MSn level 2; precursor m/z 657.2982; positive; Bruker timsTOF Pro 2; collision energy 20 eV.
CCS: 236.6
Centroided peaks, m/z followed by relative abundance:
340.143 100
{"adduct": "[2M+Na]+", "formula": "C17H20FN3O2", "precursor_ion": "C34H40F2N6NaO4+"}
